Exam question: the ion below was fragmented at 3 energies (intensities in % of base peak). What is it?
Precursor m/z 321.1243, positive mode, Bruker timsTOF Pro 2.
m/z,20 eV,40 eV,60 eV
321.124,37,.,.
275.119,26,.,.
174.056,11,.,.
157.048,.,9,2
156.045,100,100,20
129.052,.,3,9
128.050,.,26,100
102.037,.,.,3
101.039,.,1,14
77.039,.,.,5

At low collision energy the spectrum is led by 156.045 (C10H6NO+); at high energy, 128.050 (C9H6N+) takes over.
Ion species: [M+H]+
Give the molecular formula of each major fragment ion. 275.119 C18H15N2O+; 174.056 C10H8NO2+; 156.045 C10H6NO+; 128.050 C9H6N+; 101.039 C8H5+
Determine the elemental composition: C19H16N2O3
Proposed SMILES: O=C(NC(Cc1ccccc1)C(=O)O)c1cccc2cccnc12
Identity: (2S)-3-phenyl-2-[(quinolin-8-yl)formamido]propanoic acid
